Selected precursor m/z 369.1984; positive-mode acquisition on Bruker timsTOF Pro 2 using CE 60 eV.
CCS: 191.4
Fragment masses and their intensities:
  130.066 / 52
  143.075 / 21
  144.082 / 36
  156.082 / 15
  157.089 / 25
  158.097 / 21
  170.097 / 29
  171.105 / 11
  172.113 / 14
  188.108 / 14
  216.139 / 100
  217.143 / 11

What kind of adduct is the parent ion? [M+H]+. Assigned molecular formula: C22H25FN2O2. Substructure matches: amide; aniline nitrogen; benzene ring; aryl fluoride. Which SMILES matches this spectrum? c1(CNC(=O)C(C)N2CC3(CCOCC3)c3ccccc32)ccc(F)cc1.
